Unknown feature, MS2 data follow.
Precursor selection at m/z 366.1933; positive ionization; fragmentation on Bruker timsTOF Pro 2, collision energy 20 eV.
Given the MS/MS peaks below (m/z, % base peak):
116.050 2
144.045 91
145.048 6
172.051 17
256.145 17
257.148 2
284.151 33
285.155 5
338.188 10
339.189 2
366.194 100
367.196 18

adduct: [M+H]+
formula: C20H23N5O2
smiles: O=C(c1ccc(-n2ccnn2)cc1)N1CC2CN(C(=O)C3CCC3)CC2C1
